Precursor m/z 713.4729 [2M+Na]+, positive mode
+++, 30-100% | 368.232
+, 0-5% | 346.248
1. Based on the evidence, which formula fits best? C20H31N3O2
2. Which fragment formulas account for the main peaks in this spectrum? 368.232 C20H31N3NaO2+
3. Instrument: Bruker timsTOF Pro 2
4. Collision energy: 60 eV
5. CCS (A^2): 280.0
